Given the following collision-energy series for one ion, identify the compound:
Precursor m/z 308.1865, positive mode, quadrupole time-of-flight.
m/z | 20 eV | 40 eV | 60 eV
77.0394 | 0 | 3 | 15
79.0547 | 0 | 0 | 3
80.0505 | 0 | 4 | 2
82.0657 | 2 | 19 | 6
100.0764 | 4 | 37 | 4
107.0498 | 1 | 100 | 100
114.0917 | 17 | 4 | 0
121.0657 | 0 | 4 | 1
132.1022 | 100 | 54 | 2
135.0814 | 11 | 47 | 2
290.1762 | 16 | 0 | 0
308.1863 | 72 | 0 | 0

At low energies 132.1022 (C6H14NO2+) dominates the spectrum; 107.0498 (C7H7O+) does so at high energies.
{"adduct": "[M+H]+", "fragments": "290.1762 C17H24NO3+, 135.0814 C9H11O+, 132.1022 C6H14NO2+, 114.0917 C6H12NO+, 107.0498 C7H7O+, 100.0764 C5H10NO+, 82.0657 C5H8N+, 77.0394 C6H5+", "formula": "C17H25NO4", "smiles": "CCOc1ccc(CCC(=O)N2CC(OC)CC2CO)cc1"}
